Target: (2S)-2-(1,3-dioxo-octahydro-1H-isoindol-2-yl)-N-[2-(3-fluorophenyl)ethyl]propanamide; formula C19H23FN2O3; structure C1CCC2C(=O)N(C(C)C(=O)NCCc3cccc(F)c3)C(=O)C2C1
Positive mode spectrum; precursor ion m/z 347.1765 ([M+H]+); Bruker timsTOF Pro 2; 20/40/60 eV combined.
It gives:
{70.0288, 10}
{81.0699, 10}
{109.0653, 5}
{109.1016, 7}
{152.1072, 3}
{180.1026, 100}
{208.0973, 13}
{347.1771, 18}
Collision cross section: 178.8
